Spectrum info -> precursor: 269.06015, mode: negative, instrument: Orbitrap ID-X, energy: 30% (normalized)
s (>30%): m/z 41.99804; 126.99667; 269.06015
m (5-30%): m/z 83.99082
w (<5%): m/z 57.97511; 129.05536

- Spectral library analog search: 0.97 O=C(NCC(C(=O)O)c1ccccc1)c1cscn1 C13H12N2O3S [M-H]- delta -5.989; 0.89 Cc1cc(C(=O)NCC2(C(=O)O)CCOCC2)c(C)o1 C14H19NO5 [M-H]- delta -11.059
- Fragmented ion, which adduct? [M-H]-
- From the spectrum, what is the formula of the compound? C11H14N2O4S
- Key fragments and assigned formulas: 126.99667 C4H3N2OS-, 83.99082 C3H2NS-, 41.99804 CNO-
- Characteristic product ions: 41.99804 = cyanate
- Calculate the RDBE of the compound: 6
- Putative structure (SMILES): s1cnc(C(=O)NCC2(C(=O)O)CCOCC2)c1
